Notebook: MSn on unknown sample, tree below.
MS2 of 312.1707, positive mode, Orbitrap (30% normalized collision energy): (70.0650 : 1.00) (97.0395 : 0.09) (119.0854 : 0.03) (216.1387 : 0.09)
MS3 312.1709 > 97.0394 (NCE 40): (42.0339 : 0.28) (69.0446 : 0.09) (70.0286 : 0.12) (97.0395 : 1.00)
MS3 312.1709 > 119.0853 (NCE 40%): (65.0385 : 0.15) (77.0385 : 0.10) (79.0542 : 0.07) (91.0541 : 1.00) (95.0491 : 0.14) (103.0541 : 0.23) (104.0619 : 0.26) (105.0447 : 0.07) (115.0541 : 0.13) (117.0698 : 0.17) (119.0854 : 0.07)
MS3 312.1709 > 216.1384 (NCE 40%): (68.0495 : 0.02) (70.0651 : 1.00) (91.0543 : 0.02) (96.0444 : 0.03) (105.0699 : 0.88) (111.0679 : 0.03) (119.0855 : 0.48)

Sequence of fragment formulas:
C18H22N3O2+ -(C14H17NO)-> C4H5N2O+
C18H22N3O2+ -(C9H11N3O2)-> C9H11+
C18H22N3O2+ -(C4H4N2O)-> C14H18NO+
Q: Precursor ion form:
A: [M+H]+
Q: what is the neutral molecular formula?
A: C18H21N3O2
Q: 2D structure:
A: c1cnc(OC2CCN(C(=O)CCc3cccc(C)c3)C2)nc1
